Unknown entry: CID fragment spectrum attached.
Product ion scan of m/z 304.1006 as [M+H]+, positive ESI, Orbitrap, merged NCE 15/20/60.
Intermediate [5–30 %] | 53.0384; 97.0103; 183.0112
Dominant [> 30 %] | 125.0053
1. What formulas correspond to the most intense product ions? 183.0112 C8H7O3S+; 125.0053 C6H5OS+; 97.0103 C5H5S+
2. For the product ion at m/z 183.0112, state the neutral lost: C8H11N
3. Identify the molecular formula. C16H17NO3S
4. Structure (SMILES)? Cc1ccc(C(=O)OCC(=O)NCCc2ccccc2)s1
